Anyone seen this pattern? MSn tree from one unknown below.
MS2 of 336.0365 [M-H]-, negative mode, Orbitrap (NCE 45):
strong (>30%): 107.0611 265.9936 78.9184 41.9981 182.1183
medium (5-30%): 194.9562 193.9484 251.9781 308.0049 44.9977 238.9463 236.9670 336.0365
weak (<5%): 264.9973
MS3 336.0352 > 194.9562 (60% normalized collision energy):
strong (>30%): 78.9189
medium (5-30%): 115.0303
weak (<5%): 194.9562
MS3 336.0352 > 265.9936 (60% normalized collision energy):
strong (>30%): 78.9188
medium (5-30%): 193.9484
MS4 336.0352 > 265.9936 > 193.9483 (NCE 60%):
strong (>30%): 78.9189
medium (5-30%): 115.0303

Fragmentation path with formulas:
C14H15BrN3O2- -(C7H11NO2)-> C7H4BrN2-
C14H15BrN3O2- -(C4H6O)-> C10H9BrN3O- -(C3H6NO)-> C7H3BrN2-
1. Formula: C14H16BrN3O2
2. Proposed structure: C1CCC1(O)CN(C)C(=O)c1cc(Br)cc2[nH]cnc12
